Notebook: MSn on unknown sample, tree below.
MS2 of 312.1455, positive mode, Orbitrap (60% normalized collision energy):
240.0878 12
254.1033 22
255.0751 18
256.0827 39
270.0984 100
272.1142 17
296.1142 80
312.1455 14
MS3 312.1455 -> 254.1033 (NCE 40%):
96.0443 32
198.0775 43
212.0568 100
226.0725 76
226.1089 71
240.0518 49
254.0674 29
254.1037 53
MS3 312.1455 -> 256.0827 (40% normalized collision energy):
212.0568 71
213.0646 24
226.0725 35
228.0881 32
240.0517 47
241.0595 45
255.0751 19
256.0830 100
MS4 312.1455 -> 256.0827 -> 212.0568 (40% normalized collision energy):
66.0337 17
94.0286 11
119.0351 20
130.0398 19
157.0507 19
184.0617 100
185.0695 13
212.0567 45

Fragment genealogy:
C16H18N5O2+ -(C3H6O)-> C13H12N5O+
C16H18N5O2+ -(C4H8)-> C12H10N5O2+
{"adduct": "[M+H]+", "formula": "C16H17N5O2", "smiles": "COc1cc(Nc2ncnc3c2ncn3C2CC2)cc(OC)c1"}
